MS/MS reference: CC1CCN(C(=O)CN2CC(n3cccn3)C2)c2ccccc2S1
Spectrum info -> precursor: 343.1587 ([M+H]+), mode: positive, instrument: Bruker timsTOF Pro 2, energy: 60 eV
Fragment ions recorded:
strong (>30%): 117.0576 [C8H7N+] 128.0621 [C10H8+] 136.0221 [C7H6NS+] 150.0373 [C8H8NS+] 158.0966 [C11H12N+] 161.0419 [C10H9S+]
medium (5-30%): 109.0110 [C6H5S+] 164.0540 [C9H10NS+]
CCS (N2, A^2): 181.9
